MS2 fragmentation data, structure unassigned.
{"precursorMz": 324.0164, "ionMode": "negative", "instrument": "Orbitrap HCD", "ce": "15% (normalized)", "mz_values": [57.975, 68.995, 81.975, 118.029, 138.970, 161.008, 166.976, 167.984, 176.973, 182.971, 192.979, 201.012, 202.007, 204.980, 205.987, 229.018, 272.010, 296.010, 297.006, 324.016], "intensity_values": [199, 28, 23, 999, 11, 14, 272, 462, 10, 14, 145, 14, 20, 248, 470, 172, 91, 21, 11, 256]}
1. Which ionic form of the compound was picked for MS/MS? [M-H]-
2. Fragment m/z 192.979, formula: C4F3N4S-
3. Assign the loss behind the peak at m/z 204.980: C7H5NO
4. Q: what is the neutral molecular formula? C12H6F3N5OS
5. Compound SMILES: FC(F)(F)c1nnc2sc(Cc3noc4ccccc34)nn12
